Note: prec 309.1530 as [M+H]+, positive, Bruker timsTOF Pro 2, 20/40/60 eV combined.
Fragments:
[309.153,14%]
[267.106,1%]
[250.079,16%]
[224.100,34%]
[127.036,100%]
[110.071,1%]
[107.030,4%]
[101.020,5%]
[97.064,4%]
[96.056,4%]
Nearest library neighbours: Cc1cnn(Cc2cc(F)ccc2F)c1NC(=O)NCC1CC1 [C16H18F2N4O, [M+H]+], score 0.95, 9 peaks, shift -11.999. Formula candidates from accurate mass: C12H19F3N4O2 (-0.9 ppm), C15H18F2N4O (+2.8 ppm), C15H26F2S2 (+4.3 ppm), C8H15F3N10 (+7.8 ppm), C12H22F2N4OS (-8.2 ppm); 27 CHNOPSFCl formulas within 10 ppm. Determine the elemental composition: C15H18F2N4O. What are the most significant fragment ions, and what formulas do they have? 250.079 C12H10F2N3O+; 224.100 C11H12F2N3+; 127.036 C7H5F2+; 107.030 C7H4F+. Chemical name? 1-{1-[(2,5-difluorophenyl)methyl]-4-methyl-1H-pyrazol-5-yl}-3-(propan-2-yl)urea. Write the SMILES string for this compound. Cc1cnn(Cc2cc(F)ccc2F)c1NC(=O)NC(C)C.
